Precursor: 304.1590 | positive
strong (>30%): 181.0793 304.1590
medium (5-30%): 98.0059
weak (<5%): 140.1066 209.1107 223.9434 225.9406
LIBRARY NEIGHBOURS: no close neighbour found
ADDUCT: [M+H]+
NEUTRAL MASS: 303.1518
FORMULA: C15H21N5S
SMILES: C1CCC(N(C)c2ncc(C)cn2)CN1Cc1cncs1
INSTRUMENT: Orbitrap ID-X
COLLISION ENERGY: NCE 20
